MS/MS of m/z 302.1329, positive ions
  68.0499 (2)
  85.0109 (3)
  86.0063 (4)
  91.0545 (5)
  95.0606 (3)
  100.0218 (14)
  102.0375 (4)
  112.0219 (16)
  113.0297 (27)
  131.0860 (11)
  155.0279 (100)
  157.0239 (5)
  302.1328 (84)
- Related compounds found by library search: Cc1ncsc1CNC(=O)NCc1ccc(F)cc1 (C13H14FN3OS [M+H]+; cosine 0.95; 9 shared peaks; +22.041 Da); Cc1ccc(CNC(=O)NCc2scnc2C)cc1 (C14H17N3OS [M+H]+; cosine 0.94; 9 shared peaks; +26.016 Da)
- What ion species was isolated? [M+H]+
- Monoisotopic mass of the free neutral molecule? 301.1249
- What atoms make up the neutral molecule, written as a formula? C16H19N3OS
- Fragment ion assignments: 155.0279 C6H7N2OS+, 113.0297 C5H7NS+, 112.0219 C5H6NS+
- Proposed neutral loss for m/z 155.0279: C10H13N
- Informative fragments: 91.0545 = benzyl/tropylium
- Does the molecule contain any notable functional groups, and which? urea, benzene ring, thiazole
- Enter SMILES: Cc1ncsc1CNC(=O)NC1CCc2ccccc2C1
- Instrument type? Bruker timsTOF Pro 2
- CE: stepped 20/40/60 eV
- CCS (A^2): 179.7
